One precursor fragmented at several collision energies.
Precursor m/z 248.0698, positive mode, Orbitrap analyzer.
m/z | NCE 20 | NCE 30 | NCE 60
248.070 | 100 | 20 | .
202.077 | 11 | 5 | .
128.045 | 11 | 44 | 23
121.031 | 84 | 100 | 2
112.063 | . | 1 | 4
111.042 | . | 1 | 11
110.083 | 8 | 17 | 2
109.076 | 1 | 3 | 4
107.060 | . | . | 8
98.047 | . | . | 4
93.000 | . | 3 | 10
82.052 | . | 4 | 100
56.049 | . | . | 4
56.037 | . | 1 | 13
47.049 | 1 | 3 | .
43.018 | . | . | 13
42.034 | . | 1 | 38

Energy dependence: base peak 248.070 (C8H14N3O4S+) at low CE -> 82.052 (C4H6N2+) at high CE.
What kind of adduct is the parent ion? [M+H]+
Give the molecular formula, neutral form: C8H13N3O4S
Can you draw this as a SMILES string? CCS(=O)(=O)CCn1c([N+](=O)[O-])cnc1C
Exam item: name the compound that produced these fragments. tinidazole
